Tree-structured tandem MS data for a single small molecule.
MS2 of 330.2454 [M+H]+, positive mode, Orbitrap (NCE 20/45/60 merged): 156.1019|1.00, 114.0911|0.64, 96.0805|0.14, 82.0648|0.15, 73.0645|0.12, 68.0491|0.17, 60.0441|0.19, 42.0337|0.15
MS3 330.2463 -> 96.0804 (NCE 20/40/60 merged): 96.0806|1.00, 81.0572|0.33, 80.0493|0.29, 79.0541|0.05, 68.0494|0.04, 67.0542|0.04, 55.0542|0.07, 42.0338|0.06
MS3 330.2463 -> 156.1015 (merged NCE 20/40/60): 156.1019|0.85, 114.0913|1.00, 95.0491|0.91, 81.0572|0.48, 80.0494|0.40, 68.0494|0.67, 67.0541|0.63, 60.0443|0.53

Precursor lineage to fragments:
C17H36NO3Si+ -(C11H26O3Si)-> C6H10N+
C17H36NO3Si+ -(C9H22OSi)-> C8H14NO2+
Q: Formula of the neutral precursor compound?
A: C17H35NO3Si
Q: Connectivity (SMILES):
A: CC=CC(CC(=O)N(C)OC)O[Si](C(C)C)(C(C)C)C(C)C
